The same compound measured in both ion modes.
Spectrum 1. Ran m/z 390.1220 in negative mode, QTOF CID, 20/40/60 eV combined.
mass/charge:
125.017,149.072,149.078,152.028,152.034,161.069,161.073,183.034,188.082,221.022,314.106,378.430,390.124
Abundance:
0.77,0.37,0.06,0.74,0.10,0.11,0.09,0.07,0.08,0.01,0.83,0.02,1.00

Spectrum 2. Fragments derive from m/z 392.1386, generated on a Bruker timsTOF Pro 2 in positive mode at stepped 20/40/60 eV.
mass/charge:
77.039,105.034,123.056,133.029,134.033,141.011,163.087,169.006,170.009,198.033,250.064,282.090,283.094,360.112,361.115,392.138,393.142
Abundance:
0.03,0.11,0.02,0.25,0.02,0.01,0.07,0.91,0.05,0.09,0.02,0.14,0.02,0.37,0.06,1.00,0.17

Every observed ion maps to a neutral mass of 391.1293 from 390.1220 as [M-H]-; 391.1313 from 392.1386 as [M+H]+.
Molecular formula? C19H22ClN3O4. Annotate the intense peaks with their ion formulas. from the [M-H]- precursor, 314.106 C17H17ClN3O-; 188.082 C10H10N3O-; 152.028 C8H7ClN-; 149.072 C8H9N2O-; 125.017 C7H6Cl-. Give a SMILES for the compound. COC1(c2nc(C3CC3)no2)CCN(Cc2cccc(C(=O)O)c2Cl)CC1.
